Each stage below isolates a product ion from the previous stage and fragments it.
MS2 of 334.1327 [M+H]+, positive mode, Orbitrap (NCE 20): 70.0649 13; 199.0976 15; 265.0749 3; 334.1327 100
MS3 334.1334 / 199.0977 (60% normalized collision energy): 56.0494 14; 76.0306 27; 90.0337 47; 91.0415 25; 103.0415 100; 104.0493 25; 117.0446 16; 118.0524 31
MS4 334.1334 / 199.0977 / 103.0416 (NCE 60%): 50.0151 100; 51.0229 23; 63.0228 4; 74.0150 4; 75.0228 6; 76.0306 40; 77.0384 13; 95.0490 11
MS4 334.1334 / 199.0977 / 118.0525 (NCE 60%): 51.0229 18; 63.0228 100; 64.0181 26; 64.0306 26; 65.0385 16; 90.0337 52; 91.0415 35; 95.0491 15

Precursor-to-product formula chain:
C15H20N5O2S+, minus C4H9NO2S gives C11H11N4+
Formula: C15H19N5O2S
Smiles: C=CCNc1n[nH]c(-c2cccc(S(=O)(=O)N3CCCC3)c2)n1
